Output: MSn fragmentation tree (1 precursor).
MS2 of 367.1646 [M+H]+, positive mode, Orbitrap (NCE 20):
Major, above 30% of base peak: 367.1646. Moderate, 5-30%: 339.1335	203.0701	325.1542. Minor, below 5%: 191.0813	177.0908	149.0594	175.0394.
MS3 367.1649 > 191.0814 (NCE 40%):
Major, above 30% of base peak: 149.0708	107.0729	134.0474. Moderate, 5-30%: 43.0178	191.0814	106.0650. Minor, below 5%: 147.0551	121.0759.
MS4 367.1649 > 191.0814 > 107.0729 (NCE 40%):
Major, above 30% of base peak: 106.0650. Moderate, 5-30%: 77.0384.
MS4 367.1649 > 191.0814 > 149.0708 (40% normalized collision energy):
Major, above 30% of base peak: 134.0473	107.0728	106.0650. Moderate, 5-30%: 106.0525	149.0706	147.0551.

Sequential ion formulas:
C21H23N2O4+ -(C11H12O2)-> C10H11N2O2+ -(C3H2NO2)-> C7H9N+
C21H23N2O4+ -(C11H12O2)-> C10H11N2O2+ -(C2H2O)-> C8H9N2O+
{"formula": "C21H22N2O4", "smiles": "CCOc1ccc2oc(C)c(C(=O)Nc3ccc(N(C)C(C)=O)cc3)c2c1", "name": "5-ETHOXY-2-METHYL-N-[4-(N-METHYLACETAMIDO)PHENYL]-1-BENZOFURAN-3-CARBOXAMIDE"}
